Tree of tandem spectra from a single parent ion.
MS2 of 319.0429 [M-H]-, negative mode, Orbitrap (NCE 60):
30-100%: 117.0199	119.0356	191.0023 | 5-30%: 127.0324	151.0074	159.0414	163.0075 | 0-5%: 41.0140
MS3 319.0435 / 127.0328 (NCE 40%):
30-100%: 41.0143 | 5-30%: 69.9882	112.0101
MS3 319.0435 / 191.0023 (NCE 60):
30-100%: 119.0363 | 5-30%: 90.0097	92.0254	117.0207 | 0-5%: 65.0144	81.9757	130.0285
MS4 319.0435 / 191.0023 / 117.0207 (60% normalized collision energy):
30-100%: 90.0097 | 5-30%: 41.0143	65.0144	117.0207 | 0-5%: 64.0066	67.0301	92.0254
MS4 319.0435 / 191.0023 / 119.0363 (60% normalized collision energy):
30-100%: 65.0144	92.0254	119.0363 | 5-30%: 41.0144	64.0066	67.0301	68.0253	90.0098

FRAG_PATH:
C12H11N6OS2-, minus C7H4N4OS gives C5H7N2S-
C12H11N6OS2-, minus C5H8N2S gives C7H3N4OS-, minus C2H2OS gives C5HN4-
C12H11N6OS2-, minus C5H8N2S gives C7H3N4OS-, minus C2OS gives C5H3N4-
Give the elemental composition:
C12H12N6OS2
Resolved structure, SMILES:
Cc1nc(NC(=O)CSc2ncnc3nc[nH]c23)sc1C
